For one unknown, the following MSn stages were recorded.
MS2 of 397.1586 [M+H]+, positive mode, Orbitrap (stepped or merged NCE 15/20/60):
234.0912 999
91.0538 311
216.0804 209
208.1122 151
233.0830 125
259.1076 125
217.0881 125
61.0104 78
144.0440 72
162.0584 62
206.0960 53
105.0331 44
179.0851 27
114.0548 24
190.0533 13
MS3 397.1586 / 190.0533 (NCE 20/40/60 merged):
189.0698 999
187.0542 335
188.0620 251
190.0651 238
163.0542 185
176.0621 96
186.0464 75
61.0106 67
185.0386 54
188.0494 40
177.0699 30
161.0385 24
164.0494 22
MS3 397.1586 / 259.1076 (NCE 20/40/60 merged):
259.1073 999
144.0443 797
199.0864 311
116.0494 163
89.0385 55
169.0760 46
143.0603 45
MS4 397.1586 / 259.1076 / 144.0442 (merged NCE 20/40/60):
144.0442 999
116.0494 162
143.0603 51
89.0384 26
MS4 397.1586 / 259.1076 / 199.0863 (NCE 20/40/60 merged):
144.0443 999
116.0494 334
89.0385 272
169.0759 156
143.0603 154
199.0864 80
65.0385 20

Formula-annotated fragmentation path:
C22H25N2O3S+, minus C15H13N gives C7H12NO3S+
C22H25N2O3S+, minus C8H10S gives C14H15N2O3+, minus C5H9NO2 gives C9H6NO+
C22H25N2O3S+, minus C8H10S gives C14H15N2O3+, minus C2H4O2 gives C12H11N2O+
1. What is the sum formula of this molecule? C22H24N2O3S
2. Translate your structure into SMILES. COC(=O)C(CCSC)NC(=O)c1cc2ccccc2n1Cc1ccccc1
